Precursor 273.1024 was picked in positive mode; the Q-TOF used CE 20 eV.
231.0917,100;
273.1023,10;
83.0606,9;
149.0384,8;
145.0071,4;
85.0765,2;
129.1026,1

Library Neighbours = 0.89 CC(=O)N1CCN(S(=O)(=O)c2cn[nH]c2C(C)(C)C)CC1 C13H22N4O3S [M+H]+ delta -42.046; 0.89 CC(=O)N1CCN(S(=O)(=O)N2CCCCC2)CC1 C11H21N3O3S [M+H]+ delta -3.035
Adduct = [M+H]+
Neutral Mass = 272.0943
Candidate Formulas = C10H16N4O3S (+3.0 ppm), C13H12F4N2 (+5.4 ppm), C11H17N2O4P (+9.3 ppm); 32 CHNOPSFCl formulas within 10 ppm
Formula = C10H16N4O3S
Fragments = 231.0917 C8H15N4O2S+, 149.0384 C4H9N2O2S+, 145.0071 C4H5N2O2S+, 83.0606 C4H7N2+
Neutral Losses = C2H2O (ketene) to 231.0917
Groups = amide; sulfonamide; piperazine; pyrazole
Smiles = C1CN(C(C)=O)CCN1S(=O)(=O)c1cn[nH]c1C
